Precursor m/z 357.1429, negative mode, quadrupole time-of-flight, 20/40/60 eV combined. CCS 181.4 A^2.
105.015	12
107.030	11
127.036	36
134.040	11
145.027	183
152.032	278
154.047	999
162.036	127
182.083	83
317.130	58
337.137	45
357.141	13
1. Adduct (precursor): [M-H]-
2. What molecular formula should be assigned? C17H21F3N2O3
3. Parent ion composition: C17H20F3N2O3-
4. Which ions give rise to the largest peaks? 154.047 C8H6F2N-, 152.032 C8H4F2N-, 145.027 C7H4F3-
5. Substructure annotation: amide, lactam, methoxy, benzene ring, aryl fluoride
6. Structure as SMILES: COC1CCCCN(CC(=O)NCCc2ccc(F)c(F)c2F)C1=O
